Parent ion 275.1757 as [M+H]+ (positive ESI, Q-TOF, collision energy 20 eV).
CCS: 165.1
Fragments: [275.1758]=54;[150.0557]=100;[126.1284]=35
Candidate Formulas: C16H22N2O2 (+1.1 ppm), C11H23ClN6 (+4.2 ppm), C9H19FN8O (+6.7 ppm); 9 CHNOPSFCl formulas within 10 ppm
Formula: C16H22N2O2
Smiles: Cc1cc(C)c(C(=O)N2CC3CCCCC3C2)c(=O)[nH]1
